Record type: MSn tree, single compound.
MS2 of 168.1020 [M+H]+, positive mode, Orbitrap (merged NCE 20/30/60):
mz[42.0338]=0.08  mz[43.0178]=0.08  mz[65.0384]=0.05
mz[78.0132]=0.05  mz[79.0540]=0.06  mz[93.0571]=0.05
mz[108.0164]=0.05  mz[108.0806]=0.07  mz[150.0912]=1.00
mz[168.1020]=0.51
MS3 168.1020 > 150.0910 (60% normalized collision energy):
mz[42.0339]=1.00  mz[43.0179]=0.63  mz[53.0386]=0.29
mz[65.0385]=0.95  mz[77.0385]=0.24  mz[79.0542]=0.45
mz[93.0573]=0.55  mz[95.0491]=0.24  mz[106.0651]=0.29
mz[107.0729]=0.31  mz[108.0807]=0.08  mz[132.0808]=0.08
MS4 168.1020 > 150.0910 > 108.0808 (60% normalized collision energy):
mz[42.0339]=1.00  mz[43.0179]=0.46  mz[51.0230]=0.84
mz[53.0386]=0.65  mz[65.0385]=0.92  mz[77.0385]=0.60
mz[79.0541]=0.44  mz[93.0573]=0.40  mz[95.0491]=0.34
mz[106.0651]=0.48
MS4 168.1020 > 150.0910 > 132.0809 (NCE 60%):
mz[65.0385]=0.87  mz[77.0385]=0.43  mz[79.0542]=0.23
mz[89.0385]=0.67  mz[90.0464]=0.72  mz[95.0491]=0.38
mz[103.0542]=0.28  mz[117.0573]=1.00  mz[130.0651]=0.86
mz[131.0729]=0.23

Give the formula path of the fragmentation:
C9H14NO2+ -(H2O)-> C9H12NO+ -(C2H2O)-> C7H10N+
C9H14NO2+ -(H2O)-> C9H12NO+ -(H2O)-> C9H10N+
Formula: C9H13NO2
Smiles: CC(=O)C1=C(C)NC(C)CC1=O
